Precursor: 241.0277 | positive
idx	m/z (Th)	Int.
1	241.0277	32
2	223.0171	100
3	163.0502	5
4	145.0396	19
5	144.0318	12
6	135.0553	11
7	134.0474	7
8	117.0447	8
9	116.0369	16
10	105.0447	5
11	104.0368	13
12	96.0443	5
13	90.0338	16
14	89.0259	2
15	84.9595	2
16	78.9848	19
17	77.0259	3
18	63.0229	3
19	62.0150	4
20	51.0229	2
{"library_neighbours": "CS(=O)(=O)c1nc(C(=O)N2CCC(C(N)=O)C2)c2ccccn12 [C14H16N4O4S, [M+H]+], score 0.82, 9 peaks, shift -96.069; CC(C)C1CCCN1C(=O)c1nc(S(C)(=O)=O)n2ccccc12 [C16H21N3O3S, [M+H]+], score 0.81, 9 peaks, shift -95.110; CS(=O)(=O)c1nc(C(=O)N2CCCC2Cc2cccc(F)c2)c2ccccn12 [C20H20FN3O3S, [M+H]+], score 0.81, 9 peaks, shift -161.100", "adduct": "[M+H]+", "formula": "C9H8N2O4S", "smiles": "CS(=O)(=O)c1nc(C(=O)O)c2ccccn12", "instrument": "Orbitrap ID-X, MSn scans merged into one pseudo-MS2", "collision_energy": "merged NCE 15/20/30/40/60"}
